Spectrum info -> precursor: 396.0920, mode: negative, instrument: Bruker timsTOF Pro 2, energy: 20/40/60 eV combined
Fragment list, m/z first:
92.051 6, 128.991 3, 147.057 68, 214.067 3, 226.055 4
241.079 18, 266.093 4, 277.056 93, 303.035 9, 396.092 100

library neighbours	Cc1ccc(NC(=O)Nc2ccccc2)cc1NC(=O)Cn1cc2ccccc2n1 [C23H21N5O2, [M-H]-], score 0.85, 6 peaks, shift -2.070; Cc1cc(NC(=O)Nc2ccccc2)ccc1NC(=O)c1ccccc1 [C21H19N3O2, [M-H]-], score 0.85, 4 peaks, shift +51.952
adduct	[M-H]-
candidate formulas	C21H17ClFN3O2 (-0.1 ppm), C11H23ClF3N5OS2 (+2.0 ppm), C10H21ClN9O2PS (+7.0 ppm); 170 CHNOPSFCl formulas within 10 ppm
formula	C21H17ClFN3O2
precursor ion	C21H16ClFN3O2-
name	2-chloro-4-fluoro-N-{2-methyl-5-[(phenylcarbamoyl)amino]phenyl}benzamide
smiles	Cc1ccc(NC(=O)Nc2ccccc2)cc1NC(=O)c1ccc(F)cc1Cl
